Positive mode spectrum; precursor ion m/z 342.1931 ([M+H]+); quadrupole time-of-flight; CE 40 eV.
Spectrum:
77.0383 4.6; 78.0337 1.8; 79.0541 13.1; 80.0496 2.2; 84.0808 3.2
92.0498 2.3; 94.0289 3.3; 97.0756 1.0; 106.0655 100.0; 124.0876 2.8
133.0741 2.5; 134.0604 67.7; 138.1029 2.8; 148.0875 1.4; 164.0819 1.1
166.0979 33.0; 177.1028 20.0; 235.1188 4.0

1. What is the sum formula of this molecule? C18H23N5O2
2. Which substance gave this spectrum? 4-[4-(1-cyclopropyl-1H-pyrrole-2-carbonyl)morpholin-2-yl]-N,N-dimethylpyrimidin-2-amine
3. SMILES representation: CN(C)c1nccc(C2CN(C(=O)c3cccn3C3CC3)CCO2)n1
